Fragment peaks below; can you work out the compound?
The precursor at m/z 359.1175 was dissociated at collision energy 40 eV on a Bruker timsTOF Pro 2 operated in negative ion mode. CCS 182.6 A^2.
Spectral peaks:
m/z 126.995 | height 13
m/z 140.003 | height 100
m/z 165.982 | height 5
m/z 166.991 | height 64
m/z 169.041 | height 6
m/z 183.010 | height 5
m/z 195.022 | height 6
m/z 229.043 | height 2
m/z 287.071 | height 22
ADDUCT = [M-H]-
NEUTRAL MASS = 360.1241
PRECURSOR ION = C19H20ClN2O3-
FRAGMENTS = 166.991 C8H4ClO2-, 140.003 C7H5ClO-, 126.995 C6H4ClO-
FORMULA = C19H21ClN2O3
RDBE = 10
GROUPS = amide; benzene ring; aryl chloride
NAME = 2-[2-(3-chloro-2-ethoxyphenyl)acetamido]-2-phenylpropanamide
SMILES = CCOc1c(Cl)cccc1CC(=O)NC(C)(C(N)=O)c1ccccc1
